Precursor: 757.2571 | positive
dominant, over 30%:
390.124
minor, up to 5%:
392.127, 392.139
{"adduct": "[2M+Na]+", "neutral_mass": "367.1332", "formula": "C20H18FN3O3", "instrument": "Bruker timsTOF Pro 2", "collision_energy": "20 eV", "ccs": "257.1"}
